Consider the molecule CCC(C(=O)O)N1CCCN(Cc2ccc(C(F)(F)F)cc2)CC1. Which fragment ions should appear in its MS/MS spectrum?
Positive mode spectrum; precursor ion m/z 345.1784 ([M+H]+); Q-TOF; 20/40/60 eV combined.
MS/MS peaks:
High [30-100%]: 159.042 345.179
Mid [5-30%]: 84.081 86.096 109.045 116.107 144.102 202.084 216.099 299.173
Low [0-5%]: 70.065 98.096 112.112 113.108 130.087 141.139
Collision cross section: 176.4
